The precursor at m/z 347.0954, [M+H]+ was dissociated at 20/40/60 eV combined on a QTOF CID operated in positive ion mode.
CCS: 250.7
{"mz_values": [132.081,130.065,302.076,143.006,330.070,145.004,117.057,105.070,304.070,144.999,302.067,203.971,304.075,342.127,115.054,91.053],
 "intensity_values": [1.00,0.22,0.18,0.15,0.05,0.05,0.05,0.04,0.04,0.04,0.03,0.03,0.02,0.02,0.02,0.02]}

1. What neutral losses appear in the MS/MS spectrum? H3N (ammonia) to 330.070, CH3NO (formamide (or NH3 + CO)) to 302.076
2. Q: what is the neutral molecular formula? C18H16ClFN2O2
3. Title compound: 2-[2-(2-chloro-6-fluorophenyl)acetyl]-1,2,3,4-tetrahydroisoquinoline-3-carboxamide
4. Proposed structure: NC(=O)C1Cc2ccccc2CN1C(=O)Cc1c(F)cccc1Cl
